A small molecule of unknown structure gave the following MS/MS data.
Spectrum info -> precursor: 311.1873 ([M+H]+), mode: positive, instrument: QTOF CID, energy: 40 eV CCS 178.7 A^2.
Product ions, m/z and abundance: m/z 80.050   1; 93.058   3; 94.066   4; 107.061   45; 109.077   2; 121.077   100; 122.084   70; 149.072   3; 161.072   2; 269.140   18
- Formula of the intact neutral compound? C18H22N4O
- Which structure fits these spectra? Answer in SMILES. CC(C)N(C)c1ccc(CNc2ccc3c(c2)C(=O)NC3)cn1
